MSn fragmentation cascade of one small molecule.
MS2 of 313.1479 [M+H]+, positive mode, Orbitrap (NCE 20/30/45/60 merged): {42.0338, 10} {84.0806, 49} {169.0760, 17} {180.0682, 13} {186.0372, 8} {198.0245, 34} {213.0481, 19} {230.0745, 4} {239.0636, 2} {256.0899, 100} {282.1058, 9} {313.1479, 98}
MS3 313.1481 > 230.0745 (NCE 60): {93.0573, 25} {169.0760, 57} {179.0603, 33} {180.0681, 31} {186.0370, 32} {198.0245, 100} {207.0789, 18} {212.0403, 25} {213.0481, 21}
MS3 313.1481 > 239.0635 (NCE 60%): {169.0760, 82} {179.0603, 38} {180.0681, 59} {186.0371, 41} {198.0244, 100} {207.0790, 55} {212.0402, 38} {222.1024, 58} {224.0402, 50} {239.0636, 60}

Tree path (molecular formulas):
C17H21N4S+ -(C5H9N)-> C12H12N3S+
C17H21N4S+ -(C3H10N2)-> C14H11N2S+
formula	C17H20N4S
class	Benzodiazepines
name	olanzapine
smiles	Cc1cc2c(s1)Nc1ccccc1N=C2N1CCN(C)CC1
